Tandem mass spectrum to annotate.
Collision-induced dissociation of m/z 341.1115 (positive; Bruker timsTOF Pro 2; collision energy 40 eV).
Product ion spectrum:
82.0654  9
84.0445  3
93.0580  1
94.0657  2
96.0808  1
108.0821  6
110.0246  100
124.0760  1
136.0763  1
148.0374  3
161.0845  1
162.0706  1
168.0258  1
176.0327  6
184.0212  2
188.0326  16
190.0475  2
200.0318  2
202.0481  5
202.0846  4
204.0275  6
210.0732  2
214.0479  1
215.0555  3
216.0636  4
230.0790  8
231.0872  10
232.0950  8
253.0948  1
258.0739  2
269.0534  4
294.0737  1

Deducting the [M+H]+ adduct from the precursor gives 341.1115 - 1.0073 = 340.1042 Da.
Mass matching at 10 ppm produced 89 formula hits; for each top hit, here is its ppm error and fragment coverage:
C12H17N6O4P -2.0 ppm, 99%
C11H21N2O8P +2.0 ppm, 98%
C16H15F3N2O3 +2.2 ppm, 100%
C14H12N8O3 +2.9 ppm, 100%
C14H20N4O2S2 +4.3 ppm, 100%
C16H15F3N2O3 and C14H12N8O3 tie on the fragments. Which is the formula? C16H15F3N2O3 (+2.2 ppm, RDBE 9).
Explaining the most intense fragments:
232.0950 C11H13F3NO+, loss of C5H3NO2
231.0872 C11H12F3NO+, loss of C5H4NO2
230.0790 C11H11F3NO+, loss of C5H5NO2
204.0275 C8H5F3NO2+, loss of C8H11NO
188.0326 C8H5F3NO+, loss of C8H11NO2
176.0327 C7H5F3NO+, loss of C9H11NO2
82.0654 C5H8N+, loss of C11H8F3NO3
Note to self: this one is Cc1cc(C(=O)N2CC(C)(C)Oc3ccc(C(F)(F)F)cc32)no1, C16H15F3N2O3.
